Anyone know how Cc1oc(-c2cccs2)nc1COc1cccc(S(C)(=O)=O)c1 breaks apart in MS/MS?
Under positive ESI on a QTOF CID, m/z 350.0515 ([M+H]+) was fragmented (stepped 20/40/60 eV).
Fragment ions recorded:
110.0062 (56.2), 112.0021 (2.7), 178.0327 (100.0) [C9H8NOS+], 180.0300 (6.0), 350.0513 (8.4) [C16H16NO4S2+]
